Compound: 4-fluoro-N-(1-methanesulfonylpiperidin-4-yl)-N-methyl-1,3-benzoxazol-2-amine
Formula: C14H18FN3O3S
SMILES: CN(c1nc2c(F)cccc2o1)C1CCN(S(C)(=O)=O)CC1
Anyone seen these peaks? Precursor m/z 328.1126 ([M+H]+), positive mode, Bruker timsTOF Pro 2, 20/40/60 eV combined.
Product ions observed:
(84.0814, 44);(108.0118, 10);(152.0385, 8);(162.0587, 29);(167.0618, 28);(179.0620, 7);(328.1136, 100)
